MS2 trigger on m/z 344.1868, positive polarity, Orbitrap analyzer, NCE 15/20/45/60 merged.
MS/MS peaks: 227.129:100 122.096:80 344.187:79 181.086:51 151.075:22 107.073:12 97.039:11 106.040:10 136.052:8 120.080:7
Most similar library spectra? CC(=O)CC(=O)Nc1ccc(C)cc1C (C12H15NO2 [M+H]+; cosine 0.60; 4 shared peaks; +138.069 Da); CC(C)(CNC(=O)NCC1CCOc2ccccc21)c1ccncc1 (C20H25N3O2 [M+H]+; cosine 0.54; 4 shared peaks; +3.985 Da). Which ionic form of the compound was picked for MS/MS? [M+H]+. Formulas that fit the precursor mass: C17H26FNO5 (+0.1 ppm), C21H21N5 (-0.5 ppm), C12H30ClN5O2S (-3.9 ppm); 19 CHNOPSFCl formulas within 5 ppm. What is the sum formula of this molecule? C21H21N5. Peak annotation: 122.096 C8H12N+; 120.080 C8H10N+; 107.073 C7H9N+. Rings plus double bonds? 14. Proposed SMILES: Cc1ccc(Nc2c(-c3ccc(N(C)C)cc3)nc3ncccn23)cc1.
